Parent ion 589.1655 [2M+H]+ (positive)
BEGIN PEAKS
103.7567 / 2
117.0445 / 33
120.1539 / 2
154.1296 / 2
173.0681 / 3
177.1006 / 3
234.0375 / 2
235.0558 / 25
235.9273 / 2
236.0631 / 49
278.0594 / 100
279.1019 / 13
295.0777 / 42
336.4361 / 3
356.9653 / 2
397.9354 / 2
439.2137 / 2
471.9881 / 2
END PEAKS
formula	C12H14N4O3S
smiles	O=S(=O)(c1cccc(-c2nnc(N)o2)c1)N1CCCC1
instrument	Bruker timsTOF Pro 2
collision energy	60 eV
ccs	285.9
